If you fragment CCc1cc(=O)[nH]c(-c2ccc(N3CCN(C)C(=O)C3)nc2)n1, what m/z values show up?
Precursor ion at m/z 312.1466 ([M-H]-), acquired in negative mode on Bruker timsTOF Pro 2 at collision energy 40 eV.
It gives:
# Peak m/z	RelativeIntensity	annotation
185.0594	4
199.0756	22
200.0828	16	C11H10N3O-
213.0806	18	C11H9N4O-
227.0928	65	C12H11N4O-
239.0937	77	C13H11N4O-
240.1020	2
241.1088	6	C13H13N4O-
255.1270	3	C14H15N4O-
278.1046	5	C15H12N5O-
297.1223	21	C15H15N5O2-
312.1474	100	C16H18N5O2-
CCS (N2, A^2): 199.1
